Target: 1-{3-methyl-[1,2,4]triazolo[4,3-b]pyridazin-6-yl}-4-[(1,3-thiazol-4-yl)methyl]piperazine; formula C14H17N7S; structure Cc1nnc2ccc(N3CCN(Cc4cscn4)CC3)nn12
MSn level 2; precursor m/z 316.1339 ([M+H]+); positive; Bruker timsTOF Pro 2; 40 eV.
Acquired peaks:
(70.995,9)
(83.060,35) <C4H7N2+>
(84.069,44) <C4H8N2+>
(98.006,100) <C4H4NS+>
(112.022,23) <C5H6NS+>
(135.067,80) <C6H7N4+>
(139.034,30) <C6H7N2S+>
(162.078,15) <C7H8N5+>
(163.085,12) <C7H9N5+>
(167.052,10) <C7H9N3S+>
(176.095,28) <C8H10N5+>
(190.109,18) <C9H12N5+>
(217.119,13) <C10H13N6+>
(219.137,13) <C10H15N6+>
(233.083,5)
(316.134,34) <C14H18N7S+>
Ion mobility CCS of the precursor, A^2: 178.2
